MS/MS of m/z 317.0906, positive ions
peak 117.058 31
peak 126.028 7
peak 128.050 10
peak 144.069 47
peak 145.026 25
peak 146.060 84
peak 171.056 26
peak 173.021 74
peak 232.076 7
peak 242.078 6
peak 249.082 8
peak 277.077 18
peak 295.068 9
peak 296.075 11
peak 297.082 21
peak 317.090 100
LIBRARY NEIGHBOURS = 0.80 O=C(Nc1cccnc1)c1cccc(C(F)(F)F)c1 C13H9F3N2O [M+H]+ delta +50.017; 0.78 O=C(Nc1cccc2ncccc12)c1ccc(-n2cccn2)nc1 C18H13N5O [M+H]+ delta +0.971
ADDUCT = [M+H]+
FORMULA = C17H11F3N2O
FRAGMENTS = 297.082 C17H11F2N2O+, 173.021 C8H4F3O+, 171.056 C10H7N2O+, 145.026 C7H4F3+, 144.069 C9H8N2+
NEUTRAL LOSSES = FH (hydrogen fluoride) to 297.082
GROUPS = amide, benzene ring, pyridine, trifluoromethyl
SMILES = c12ccccc1ncc(NC(=O)c1cccc(C(F)(F)F)c1)c2
INSTRUMENT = Bruker timsTOF Pro 2
COLLISION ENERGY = 40 eV
CCS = 173.8
